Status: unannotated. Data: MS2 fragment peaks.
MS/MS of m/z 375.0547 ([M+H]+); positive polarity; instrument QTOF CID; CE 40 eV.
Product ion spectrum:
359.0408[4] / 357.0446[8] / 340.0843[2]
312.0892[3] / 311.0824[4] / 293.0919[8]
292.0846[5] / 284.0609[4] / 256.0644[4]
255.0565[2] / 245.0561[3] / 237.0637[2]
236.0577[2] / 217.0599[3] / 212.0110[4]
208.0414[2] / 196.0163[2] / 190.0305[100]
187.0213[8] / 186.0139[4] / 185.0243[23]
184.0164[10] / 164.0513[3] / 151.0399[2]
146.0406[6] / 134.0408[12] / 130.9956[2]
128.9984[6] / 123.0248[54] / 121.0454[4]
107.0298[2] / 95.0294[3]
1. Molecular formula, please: C18H12ClFN2O4
2. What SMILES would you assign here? O=C(Nc1cc2c(cc1Cl)OCCO2)c1cc(-c2ccccc2F)on1
